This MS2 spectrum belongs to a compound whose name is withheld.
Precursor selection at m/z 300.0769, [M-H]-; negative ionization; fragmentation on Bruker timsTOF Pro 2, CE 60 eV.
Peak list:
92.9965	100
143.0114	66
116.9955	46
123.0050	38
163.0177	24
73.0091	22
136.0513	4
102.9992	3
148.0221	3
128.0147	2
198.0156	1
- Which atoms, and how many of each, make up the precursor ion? C13H10F4N3O-
- Annotate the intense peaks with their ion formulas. 163.0177 C7H3F4-; 143.0114 C7H2F3-; 123.0050 C7HF2-
- Assign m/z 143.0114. C7H2F3-
- Neutral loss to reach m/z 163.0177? C6H7N3O
- Elemental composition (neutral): C13H11F4N3O
- Which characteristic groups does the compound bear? amide; benzene ring; pyrazole; trifluoromethyl; aryl fluoride
- Connectivity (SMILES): Cc1n[nH]c(C)c1NC(=O)c1ccc(F)c(C(F)(F)F)c1
